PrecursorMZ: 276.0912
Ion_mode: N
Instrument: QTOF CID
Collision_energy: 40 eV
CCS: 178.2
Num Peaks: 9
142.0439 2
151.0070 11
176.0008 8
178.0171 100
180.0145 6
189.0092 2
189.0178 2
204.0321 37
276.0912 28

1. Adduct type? [M-H]-
2. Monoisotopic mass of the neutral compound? 277.0982
3. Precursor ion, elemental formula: C14H15ClN3O-
4. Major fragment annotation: 204.0321 C10H7ClN3-, 178.0171 C8H5ClN3-, 176.0008 C8H3ClN3-
5. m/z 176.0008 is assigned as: C8H3ClN3-
6. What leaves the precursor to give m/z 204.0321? C4H8O
7. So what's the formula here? C14H16ClN3O
8. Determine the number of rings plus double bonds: 8
9. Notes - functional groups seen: alcohol, aniline nitrogen, benzene ring, pyrimidine, aryl chloride
10. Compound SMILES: OC1CCC(Nc2ncnc3cc(Cl)ccc23)CC1
